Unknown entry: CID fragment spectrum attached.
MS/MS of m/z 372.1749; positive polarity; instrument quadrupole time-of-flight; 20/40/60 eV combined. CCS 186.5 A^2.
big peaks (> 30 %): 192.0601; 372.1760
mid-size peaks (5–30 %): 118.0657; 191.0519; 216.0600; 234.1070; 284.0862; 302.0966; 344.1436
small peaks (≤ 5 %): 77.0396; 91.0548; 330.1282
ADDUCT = [M+H]+
FORMULA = C20H25N3O2S
GROUPS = lactone, thioether, benzene ring
SMILES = CCCn1c(SCC2CC3(CCC3)C(=O)O2)nnc1-c1cccc(C)c1
